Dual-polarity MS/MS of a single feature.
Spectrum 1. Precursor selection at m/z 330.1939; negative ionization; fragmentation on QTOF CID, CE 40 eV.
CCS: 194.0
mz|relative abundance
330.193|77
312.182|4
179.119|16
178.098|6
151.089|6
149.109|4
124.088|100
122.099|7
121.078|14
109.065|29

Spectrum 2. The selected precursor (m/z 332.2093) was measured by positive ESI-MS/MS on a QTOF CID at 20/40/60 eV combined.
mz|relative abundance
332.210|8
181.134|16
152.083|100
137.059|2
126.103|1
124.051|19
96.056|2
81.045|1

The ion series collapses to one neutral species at 331.2012 from 330.1939 as [M-H]-; 331.2020 from 332.2093 as [M+H]+.
FORMULA	C17H25N5O2
FRAGMENTS	from the [M-H]- precursor, 179.119 C10H15N2O-, 178.098 C9H12N3O-, 151.089 C8H11N2O-, 124.088 C6H10N3-, 121.078 C7H9N2-
SMILES	CCc1cc(NC(=O)C2CCCOC2c2cnn(CC)c2)n(C)n1
NAME	rac-(2R,3R)-N-(3-ethyl-1-methyl-1H-pyrazol-5-yl)-2-(1-ethyl-1H-pyrazol-4-yl)oxane-3-carboxamide
